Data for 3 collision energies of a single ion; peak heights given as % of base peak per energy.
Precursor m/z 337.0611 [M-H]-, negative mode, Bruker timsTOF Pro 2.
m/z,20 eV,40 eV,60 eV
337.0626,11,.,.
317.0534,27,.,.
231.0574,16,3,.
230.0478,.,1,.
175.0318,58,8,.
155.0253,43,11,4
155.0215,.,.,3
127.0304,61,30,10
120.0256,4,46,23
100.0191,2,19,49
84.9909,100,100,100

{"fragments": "317.0534 C16H8F3N2O2-, 175.0318 C9H4FN2O-, 155.0253 C9H3N2O-, 127.0304 C8H3N2-, 120.0256 C7H3FN-, 100.0191 C7H2N-, 84.9909 CF3O-", "formula": "C16H10F4N2O2", "smiles": "N#Cc1ccc(CNC(=O)c2ccccc2OC(F)(F)F)c(F)c1", "name": "N-[(4-cyano-2-fluorophenyl)methyl]-2-(trifluoromethoxy)benzamide"}
